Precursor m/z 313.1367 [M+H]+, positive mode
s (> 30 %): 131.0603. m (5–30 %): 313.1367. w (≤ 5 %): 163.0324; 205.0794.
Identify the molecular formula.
C18H20N2OS
Determine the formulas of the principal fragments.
205.0794 C11H13N2S+; 131.0603 C8H7N2+
Calc. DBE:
10
Canonical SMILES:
Cc1cccc(OCCCSCc2nc3ccccc3[nH]2)c1
Which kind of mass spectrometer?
Orbitrap ID-X
Which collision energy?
NCE 30
